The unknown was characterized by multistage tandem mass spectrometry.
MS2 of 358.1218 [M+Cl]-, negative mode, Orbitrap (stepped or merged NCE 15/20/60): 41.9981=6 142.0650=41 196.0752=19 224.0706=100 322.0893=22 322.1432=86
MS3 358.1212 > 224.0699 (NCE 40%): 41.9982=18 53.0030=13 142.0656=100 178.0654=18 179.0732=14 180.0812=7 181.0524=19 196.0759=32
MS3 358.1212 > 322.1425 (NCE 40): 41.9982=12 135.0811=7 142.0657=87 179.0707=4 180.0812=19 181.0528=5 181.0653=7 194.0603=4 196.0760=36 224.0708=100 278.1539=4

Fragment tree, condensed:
C20H21ClNO3- -(ClH)-> C20H20NO3-
What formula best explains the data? C20H21NO3
Connectivity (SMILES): O=C1CC(C(=O)Nc2cccc3ccccc23)C2(CCCCC2)O1
Q: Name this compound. N-(1-naphthyl)-2-oxo-1-oxaspiro[4.5]decane-4-carboxamide
